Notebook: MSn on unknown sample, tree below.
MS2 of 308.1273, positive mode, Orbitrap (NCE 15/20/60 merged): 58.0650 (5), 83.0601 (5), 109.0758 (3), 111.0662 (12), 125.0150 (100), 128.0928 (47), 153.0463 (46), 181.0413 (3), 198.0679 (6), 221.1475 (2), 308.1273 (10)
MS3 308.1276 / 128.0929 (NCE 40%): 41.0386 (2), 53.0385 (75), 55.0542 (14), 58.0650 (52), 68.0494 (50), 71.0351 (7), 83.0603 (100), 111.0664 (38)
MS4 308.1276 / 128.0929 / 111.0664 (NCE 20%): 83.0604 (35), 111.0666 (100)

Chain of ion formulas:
C14H19ClN5O+, minus C10H9ClO gives C4H10N5+, minus H3N gives C4H7N4+
Ionized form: [M+H]+
Molecular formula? C14H18ClN5O
Proposed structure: CC(Cc1ccccc1Cl)C(=O)NC(C)(C)c1nn[nH]n1
